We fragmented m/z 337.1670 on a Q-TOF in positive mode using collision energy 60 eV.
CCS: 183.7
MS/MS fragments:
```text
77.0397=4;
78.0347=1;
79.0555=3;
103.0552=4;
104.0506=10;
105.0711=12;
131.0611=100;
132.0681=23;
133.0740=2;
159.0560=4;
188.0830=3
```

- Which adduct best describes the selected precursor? [M+H]+
- So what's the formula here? C19H20N4O2
- Compound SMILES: CC(c1ccccc1)N(CC(N)=O)C(=O)Cc1c[nH]c2ncccc12
